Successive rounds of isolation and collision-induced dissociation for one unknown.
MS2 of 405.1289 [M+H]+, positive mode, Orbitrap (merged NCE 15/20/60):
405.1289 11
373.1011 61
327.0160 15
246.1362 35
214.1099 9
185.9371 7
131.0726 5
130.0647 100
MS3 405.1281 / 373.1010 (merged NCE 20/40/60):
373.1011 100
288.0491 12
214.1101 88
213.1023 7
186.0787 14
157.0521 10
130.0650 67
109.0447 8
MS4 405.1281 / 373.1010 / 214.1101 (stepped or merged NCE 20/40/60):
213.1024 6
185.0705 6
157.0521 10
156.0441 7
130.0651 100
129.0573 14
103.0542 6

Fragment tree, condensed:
C20H22FN2O4S+, minus CH4O gives C19H18FN2O3S+, minus C6H4FO2S gives C13H14N2O+
Candidate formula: C20H21FN2O4S
Inferred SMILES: COCCCNC(=O)Cn1cc(S(=O)(=O)c2ccc(F)cc2)c2ccccc21
